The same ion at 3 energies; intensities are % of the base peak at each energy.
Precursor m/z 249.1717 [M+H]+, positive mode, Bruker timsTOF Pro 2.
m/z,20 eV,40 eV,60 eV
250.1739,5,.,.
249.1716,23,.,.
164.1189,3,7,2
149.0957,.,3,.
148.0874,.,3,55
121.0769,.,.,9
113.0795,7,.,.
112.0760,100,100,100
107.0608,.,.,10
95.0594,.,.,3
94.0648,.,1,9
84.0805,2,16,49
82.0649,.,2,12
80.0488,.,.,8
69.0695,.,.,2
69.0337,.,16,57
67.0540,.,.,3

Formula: C13H20N4O
Smiles: Cc1cnc(C)c(N(C)CCN2CCCC2=O)n1
